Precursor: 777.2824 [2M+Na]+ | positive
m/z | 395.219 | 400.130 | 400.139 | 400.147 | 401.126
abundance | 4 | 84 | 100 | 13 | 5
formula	C18H18F3N5O
rdbe	11
instrument	Bruker timsTOF Pro 2
collision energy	40 eV
ccs	266.1
